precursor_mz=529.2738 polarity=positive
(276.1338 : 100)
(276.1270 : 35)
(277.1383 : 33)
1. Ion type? [2M+Na]+
2. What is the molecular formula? C12H19N3O3
3. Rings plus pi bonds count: 5
4. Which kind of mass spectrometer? Bruker timsTOF Pro 2
5. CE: 40 eV
6. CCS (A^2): 228.3
